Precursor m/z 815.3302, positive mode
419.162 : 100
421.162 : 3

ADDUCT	[2M+Na]+
NEUTRAL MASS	396.1719
FORMULA	C19H28N2O5S
INSTRUMENT	Bruker timsTOF Pro 2
COLLISION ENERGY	20 eV
CCS	279.0
